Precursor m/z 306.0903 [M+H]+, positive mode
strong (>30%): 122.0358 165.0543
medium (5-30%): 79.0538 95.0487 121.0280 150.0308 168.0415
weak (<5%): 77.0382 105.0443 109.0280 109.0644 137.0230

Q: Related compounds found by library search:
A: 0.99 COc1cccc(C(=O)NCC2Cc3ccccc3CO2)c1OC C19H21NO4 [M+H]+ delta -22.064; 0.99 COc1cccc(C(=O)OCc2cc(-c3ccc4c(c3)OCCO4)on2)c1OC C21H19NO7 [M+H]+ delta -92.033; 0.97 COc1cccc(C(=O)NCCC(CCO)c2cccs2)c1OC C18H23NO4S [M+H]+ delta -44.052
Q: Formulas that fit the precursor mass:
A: C14H15N3O3S (-1.3 ppm), C11H13F2N3O5 (+2.3 ppm), C14H12F5NO (-2.9 ppm), C9H15F4N3O2S (+3.0 ppm), C16H16ClNO3 (+3.8 ppm); 28 CHNOPSFCl formulas within 5 ppm
Q: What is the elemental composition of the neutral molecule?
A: C14H15N3O3S
Q: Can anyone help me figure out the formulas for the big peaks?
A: 165.0543 C9H9O3+; 121.0280 C7H5O2+; 95.0487 C6H7O+
Q: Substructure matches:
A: amide, methoxy, benzene ring
Q: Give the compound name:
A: N-(5-cyclopropyl-1,3,4-thiadiazol-2-yl)-2,3-dimethoxybenzamide
Q: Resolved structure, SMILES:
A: COc1cccc(C(=O)Nc2nnc(C3CC3)s2)c1OC
Q: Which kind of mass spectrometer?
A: Orbitrap ID-X
Q: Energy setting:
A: NCE 60%
